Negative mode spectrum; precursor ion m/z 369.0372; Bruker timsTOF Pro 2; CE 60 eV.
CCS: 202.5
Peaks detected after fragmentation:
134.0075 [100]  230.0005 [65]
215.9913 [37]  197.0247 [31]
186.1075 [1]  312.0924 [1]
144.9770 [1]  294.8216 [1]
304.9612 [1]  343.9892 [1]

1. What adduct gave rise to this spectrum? [M-H]-
2. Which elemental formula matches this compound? C18H14N2O3S2
3. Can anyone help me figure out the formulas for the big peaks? 134.0075 C7H4NS-
4. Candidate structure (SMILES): c12ccccc1sc(-c1ccc(C(=O)N3CC4C(C3)C4C(=O)O)s1)n2
